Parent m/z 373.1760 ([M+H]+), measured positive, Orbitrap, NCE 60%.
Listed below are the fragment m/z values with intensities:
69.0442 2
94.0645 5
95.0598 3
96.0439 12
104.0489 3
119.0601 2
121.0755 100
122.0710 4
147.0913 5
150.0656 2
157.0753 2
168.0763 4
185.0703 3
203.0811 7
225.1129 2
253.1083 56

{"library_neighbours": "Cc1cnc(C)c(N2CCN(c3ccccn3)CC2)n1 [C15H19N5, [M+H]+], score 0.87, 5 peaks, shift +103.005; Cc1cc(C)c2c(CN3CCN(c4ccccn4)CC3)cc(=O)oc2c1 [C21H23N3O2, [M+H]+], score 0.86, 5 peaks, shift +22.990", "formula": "C21H20N6O", "smiles": "Cc1nc(N2CCN(c3ccccn3)CC2)nc2oc(-c3ccccc3)nc12", "name": "1-{7-METHYL-2-PHENYL-[1,3]OXAZOLO[5,4-D]PYRIMIDIN-5-YL}-4-(PYRIDIN-2-YL)PIPERAZINE"}
